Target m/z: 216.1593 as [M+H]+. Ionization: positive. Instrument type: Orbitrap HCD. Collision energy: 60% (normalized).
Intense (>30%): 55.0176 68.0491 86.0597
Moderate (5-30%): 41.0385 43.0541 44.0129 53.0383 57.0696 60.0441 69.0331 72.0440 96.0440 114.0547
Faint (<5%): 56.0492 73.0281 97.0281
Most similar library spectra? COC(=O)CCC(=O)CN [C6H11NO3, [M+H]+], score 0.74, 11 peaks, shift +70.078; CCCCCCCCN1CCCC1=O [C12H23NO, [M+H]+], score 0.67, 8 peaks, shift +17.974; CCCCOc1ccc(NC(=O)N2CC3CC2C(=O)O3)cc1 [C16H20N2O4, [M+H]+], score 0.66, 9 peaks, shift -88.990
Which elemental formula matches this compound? C11H21NO3
Candidate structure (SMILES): CCCCCCOC(=O)CCC(=O)CN
Name: Hexaminolevulinate
